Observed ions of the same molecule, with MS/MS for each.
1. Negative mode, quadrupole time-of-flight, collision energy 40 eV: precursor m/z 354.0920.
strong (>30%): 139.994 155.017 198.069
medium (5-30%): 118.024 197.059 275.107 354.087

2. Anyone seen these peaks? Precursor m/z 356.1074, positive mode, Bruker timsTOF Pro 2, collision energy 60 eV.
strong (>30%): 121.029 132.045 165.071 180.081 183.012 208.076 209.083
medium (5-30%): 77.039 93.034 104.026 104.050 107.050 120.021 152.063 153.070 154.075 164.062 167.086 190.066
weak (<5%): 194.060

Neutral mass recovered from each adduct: 355.0993 from 354.0920 as [M-H]-; 355.1001 from 356.1074 as [M+H]+.
formula	C18H17N3O3S
fragments	from the [M+H]+ precursor, 208.076 C14H10NO+; 190.066 C14H8N+; 183.012 C8H7O3S+; 180.081 C13H10N+; 132.045 C8H6NO+
smiles	CS(=O)(=O)c1ccc(C(=O)Nc2cccc(Cn3ccnc3)c2)cc1
